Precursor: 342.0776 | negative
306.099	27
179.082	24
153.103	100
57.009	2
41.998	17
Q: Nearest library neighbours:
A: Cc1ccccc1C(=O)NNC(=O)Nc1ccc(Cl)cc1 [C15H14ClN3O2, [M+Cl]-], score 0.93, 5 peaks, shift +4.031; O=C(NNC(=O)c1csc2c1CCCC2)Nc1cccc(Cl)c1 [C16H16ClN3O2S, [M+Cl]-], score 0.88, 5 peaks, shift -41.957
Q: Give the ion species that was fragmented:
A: [M+Cl]-
Q: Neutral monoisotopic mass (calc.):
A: 307.1088
Q: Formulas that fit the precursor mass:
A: C15H18ClN3O2 (-1.8 ppm), C10H18ClF4N3O (+2.4 ppm), C8H18ClN9S (-4.0 ppm), C16H13N5O2 (+4.1 ppm); 21 CHNOPSFCl formulas within 5 ppm
Q: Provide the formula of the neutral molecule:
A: C15H18ClN3O2
Q: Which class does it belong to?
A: Benzene and substituted derivatives / N-phenylureas
Q: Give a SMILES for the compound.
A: O=C(NNC(=O)C1C2CCCCC21)Nc1ccc(Cl)cc1
Q: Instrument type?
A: Orbitrap ID-X, MSn scans merged into one pseudo-MS2
Q: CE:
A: merged NCE 15/20/40/60
